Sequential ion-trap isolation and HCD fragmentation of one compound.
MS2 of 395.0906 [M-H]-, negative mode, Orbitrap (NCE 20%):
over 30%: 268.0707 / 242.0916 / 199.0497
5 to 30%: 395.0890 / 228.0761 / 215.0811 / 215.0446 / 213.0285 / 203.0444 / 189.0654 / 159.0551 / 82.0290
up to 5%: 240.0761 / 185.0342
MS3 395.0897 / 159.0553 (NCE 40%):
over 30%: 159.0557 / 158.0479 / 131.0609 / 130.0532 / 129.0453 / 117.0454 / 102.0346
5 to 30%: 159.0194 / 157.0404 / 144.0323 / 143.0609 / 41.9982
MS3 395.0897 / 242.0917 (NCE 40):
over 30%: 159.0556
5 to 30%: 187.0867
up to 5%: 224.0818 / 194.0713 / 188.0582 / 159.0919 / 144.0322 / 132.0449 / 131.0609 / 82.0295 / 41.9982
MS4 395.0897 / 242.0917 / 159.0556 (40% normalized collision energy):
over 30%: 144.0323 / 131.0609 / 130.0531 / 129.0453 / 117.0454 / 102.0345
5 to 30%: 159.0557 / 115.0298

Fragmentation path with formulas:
C20H16ClN4O3-, minus C11H9ClN2O2 gives C9H7N2O-
C20H16ClN4O3-, minus C7H4ClNO gives C13H12N3O2-, minus C4H5NO gives C9H7N2O-
Formula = C20H17ClN4O3
Smiles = O=C(Cn1c(=O)cnc2cc(C(=O)NC3CC3)ccc21)Nc1ccc(Cl)cc1
